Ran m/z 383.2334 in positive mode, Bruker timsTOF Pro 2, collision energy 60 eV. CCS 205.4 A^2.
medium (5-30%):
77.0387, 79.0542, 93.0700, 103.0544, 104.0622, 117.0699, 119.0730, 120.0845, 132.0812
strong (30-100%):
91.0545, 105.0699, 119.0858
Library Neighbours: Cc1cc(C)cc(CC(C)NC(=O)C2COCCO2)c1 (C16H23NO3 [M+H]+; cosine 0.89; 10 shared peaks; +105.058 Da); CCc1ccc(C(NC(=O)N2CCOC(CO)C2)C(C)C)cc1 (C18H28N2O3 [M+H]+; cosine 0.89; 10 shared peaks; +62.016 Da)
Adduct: [M+H]+
Formula: C23H30N2O3
Fragments: 119.0858 C9H11+, 105.0699 C8H9+, 91.0545 C7H7+
Diagnostic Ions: 91.0545 = benzyl/tropylium, 77.0387 = phenyl
Rdbe: 10
Groups: urea, benzene ring
Smiles: CCc1ccc(CNC(=O)NCc2ccc(COC3CCOCC3)cc2)cc1
